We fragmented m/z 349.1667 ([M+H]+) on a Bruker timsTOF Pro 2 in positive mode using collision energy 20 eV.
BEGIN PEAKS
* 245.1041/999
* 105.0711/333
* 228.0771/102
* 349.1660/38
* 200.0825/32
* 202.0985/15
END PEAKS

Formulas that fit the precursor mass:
C9H25FN6O5S (+0.9 ppm), C20H20N4O2 (+2.3 ppm), C15H18F2N8 (-8.1 ppm); 61 CHNOPSFCl formulas within 10 ppm
Neutral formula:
C20H20N4O2
Output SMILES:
CC(NC(=O)Cn1cc(C(N)=O)c(-c2ccccc2)n1)c1ccccc1
